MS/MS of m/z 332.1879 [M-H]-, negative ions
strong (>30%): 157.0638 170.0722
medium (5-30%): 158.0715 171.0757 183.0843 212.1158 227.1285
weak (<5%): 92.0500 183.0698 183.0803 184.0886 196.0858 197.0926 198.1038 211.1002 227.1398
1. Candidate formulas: C20H23N5 (-0.5 ppm), C14H28ClN5O2 (+6.1 ppm), C12H24FN7O3 (+8.1 ppm), C16H29ClFN3O (-9.4 ppm); 21 CHNOPSFCl formulas within 10 ppm
2. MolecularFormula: C20H23N5
3. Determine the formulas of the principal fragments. 170.0722 C10H8N3-, 158.0715 C9H8N3-, 157.0638 C9H7N3-
4. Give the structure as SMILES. n1cccc(CCN2CCCC(c3n[nH]c(-c4ccccc4)n3)C2)c1
5. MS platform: Bruker timsTOF Pro 2
6. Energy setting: 60 eV
7. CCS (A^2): 183.5
